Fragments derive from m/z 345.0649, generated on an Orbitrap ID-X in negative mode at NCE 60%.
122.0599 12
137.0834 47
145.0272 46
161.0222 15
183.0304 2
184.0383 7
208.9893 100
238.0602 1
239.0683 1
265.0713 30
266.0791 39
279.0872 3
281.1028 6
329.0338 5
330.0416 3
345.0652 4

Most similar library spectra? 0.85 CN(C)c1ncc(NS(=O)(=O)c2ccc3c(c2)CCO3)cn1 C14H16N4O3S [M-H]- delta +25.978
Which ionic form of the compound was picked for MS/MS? [M-H]-
Formulas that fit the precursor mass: C15H17ClF2N2OS (+1.0 ppm), C16H7FN8O (-1.5 ppm), C13H13F3N4O2S (+3.0 ppm), C14H22Cl2F2OS (-4.3 ppm); 55 CHNOPSFCl formulas within 5 ppm
Elemental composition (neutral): C13H13F3N4O2S
Assigned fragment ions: 208.9893 C7H4F3O2S-, 145.0272 C7H4F3-, 137.0834 C6H9N4-
Annotated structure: c1c(C(F)(F)F)cccc1S(=O)(=O)Nc1cnc(N(C)C)nc1
